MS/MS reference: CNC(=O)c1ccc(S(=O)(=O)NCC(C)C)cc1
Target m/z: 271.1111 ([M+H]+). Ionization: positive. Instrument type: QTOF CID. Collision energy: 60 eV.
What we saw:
peak_list = [(75.023, 467), (76.031, 721), (77.039, 1000), (92.049, 294), (93.033, 170), (104.026, 888), (105.058, 208)]
Ion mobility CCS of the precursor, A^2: 170.1
